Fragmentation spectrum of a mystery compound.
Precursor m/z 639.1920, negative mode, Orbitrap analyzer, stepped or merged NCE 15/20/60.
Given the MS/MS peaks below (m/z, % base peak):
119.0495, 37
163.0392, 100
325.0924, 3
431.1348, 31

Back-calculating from [M+HCOO]-, 639.1920 - 44.9982 yields a neutral mass of 594.1938 Da.
At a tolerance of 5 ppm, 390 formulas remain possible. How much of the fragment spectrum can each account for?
C33H36ClO6P 0.0 ppm, 100%
C28H29Cl2FN10 0.0 ppm, 100%
C27H29F3N4O8 +0.1 ppm, 100%
C28H34O14 -1.8 ppm, 100%
Coverage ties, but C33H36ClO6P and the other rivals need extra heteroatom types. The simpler C28H34O14 is right (-1.8 ppm; RDBE 12).
Fragment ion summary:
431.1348 C22H23O9-, loss of C7H12O7
325.0924 C15H17O8-, loss of C14H18O8
163.0392 C9H7O3-, loss of C20H28O13; coumarate
119.0495 C8H7O-, loss of C21H28O15
Confirmed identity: Shancigusin I, C28H34O14, c1(OC2OC(CO)C(O)C(O)C2O)ccc(COC(=O)C=Cc2ccc(OC3OC(CO)C(O)C(O)C3O)cc2)cc1
